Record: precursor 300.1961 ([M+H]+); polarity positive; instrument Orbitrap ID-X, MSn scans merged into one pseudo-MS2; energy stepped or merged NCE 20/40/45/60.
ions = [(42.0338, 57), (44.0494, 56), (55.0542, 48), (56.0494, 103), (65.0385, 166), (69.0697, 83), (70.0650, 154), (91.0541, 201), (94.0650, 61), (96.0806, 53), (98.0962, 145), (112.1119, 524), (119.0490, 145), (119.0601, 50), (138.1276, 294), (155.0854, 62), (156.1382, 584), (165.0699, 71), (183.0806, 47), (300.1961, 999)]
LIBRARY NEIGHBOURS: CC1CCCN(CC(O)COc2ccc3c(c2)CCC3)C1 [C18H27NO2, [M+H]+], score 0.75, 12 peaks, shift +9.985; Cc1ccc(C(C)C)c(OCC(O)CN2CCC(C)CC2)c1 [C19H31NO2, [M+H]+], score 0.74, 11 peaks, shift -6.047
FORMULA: C19H25NO2
RDBE: 8
GROUPS: alcohol, tertiary amine, benzene ring, piperidine
SMILES: CC1CCN(CC(O)COc2ccc3ccccc3c2)CC1
